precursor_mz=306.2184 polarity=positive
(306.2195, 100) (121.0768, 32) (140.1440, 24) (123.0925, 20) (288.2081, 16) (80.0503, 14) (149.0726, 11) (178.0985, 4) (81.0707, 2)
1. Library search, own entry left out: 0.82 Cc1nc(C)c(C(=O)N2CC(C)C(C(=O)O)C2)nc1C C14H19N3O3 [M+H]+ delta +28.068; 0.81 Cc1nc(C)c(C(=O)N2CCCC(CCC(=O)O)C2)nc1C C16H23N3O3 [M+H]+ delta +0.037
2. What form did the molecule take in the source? [M+H]+
3. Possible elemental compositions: C14H28FN3O3 (-1.1 ppm), C17H27N3O2 (+2.6 ppm), C10H24FN9O (+7.7 ppm), C14H31N3O2S (-8.4 ppm); 9 CHNOPSFCl formulas within 10 ppm
4. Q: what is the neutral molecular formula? C17H27N3O2
5. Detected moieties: amide, alcohol, pyrrolidine
6. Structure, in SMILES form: Cc1nc(C)c(C(=O)N2CCCC2(CO)CC(C)C)nc1C
7. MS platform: Bruker timsTOF Pro 2
8. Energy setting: stepped 20/40/60 eV
9. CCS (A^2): 177.2
